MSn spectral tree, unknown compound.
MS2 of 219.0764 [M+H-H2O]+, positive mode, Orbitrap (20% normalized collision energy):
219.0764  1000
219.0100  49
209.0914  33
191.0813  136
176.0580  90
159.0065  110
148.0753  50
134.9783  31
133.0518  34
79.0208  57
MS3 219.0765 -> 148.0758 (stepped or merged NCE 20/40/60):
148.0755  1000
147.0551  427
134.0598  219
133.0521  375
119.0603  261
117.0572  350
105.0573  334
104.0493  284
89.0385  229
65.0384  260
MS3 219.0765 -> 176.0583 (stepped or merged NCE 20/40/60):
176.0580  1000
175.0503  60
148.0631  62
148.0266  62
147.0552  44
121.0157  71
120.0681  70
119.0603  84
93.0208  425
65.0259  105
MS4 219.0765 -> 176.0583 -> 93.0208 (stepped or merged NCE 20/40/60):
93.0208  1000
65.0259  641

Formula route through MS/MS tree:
C11H11N2O3+ -(C2HNO2)-> C9H10NO+
C11H11N2O3+ -(C2H3O)-> C9H8N2O2+
formula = C11H12N2O4
smiles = COc1ccc(C(=O)O)cc1N1CCNC1=O
